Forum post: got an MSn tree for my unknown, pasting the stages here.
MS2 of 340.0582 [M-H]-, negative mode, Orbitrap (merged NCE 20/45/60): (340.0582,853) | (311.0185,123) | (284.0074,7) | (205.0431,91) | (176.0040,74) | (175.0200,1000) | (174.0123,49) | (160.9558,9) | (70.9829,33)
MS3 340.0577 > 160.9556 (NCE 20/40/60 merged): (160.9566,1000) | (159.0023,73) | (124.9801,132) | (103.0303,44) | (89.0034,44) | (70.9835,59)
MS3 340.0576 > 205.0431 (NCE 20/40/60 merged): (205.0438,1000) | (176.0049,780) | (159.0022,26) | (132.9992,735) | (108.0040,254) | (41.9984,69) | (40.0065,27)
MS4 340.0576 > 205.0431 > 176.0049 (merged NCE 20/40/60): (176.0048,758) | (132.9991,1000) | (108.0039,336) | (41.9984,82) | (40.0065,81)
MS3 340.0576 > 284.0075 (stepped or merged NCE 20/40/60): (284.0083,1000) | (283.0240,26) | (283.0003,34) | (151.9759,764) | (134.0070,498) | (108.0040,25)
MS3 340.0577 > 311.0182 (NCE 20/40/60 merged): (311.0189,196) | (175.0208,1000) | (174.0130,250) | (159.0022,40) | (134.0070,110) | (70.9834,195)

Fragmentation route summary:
C17H14N3OS2- -(C7H5NS)-> C10H9N2OS- -(C2H5)-> C8H4N2OS-
C17H14N3OS2- -(C2H5)-> C15H9N3OS2-
Formula	C17H15N3OS2
Smiles	CCSc1ccc(C(=O)Nc2nc(-c3cccnc3)cs2)cc1
Name	4-(ethylthio)-N-(4-(pyridin-3-yl)thiazol-2-yl)benzamide
